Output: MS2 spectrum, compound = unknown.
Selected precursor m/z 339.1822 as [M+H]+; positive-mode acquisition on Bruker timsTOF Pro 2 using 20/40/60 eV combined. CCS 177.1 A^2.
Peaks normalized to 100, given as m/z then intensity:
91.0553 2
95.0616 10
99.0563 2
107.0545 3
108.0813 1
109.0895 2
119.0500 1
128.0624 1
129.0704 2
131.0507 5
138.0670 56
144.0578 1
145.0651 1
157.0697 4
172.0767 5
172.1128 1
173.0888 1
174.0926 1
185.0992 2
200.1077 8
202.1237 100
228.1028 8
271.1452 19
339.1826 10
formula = C19H22N4O2
smiles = O=C(NCCn1cccn1)N1CCCC2(C=Cc3ccccc3O2)C1
name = N-[2-(1H-pyrazol-1-yl)ethyl]spiro[chromene-2,3'-piperidine]-1'-carboxamide
